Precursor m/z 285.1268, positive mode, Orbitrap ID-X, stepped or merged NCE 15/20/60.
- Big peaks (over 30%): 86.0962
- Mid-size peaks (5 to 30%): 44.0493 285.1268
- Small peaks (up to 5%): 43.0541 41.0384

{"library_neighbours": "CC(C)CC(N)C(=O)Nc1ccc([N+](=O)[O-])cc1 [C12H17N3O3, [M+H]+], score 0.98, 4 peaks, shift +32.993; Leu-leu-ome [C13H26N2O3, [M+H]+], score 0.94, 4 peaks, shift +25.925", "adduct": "[M+H]+", "formula": "C13H20N2O3S", "fragments": "86.0962 C5H12N+, 44.0493 C2H6N+", "smiles": "CCCNC(C)C(=O)Nc1c(C)csc1C(=O)OC", "name": "Articaine"}
